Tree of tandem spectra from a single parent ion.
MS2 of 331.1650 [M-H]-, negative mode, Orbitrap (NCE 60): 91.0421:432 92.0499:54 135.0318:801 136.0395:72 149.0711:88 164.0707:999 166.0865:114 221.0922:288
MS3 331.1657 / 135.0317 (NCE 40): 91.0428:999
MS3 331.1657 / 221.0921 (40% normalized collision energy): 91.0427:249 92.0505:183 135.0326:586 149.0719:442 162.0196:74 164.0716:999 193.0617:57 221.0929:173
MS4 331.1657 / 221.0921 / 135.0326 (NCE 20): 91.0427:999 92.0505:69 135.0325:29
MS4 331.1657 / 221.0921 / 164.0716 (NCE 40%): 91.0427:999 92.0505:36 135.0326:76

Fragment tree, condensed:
C18H23N2O4-, minus C11H18NO2 gives C7H5NO2-
C18H23N2O4-, minus C7H10O gives C11H13N2O3-, minus C4H8NO gives C7H5NO2-
C18H23N2O4-, minus C7H10O gives C11H13N2O3-, minus C2H3NO gives C9H10NO2-
FORMULA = C18H24N2O4
SMILES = CCOC(=O)c1cccc(NC(=O)CNC(=O)C2CCCCC2)c1
